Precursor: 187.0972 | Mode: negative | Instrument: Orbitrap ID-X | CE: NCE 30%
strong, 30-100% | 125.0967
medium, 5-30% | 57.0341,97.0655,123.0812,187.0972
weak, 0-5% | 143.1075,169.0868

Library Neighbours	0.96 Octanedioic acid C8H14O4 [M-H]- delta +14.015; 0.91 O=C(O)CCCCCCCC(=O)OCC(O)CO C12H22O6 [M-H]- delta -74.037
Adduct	[M-H]-
Formula	C9H16O4
Fragments	125.0967 C8H13O-, 123.0812 C8H11O-, 97.0655 C6H9O-
Rdbe	2
Class	Lipids and lipid-like molecules > Fatty Acyls > Fatty acids and conjugates
Smiles	O=C(O)CCCCCCCC(=O)O
Name	azelaic acid
Reported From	Homo sapiens, Fritillaria monantha, among others
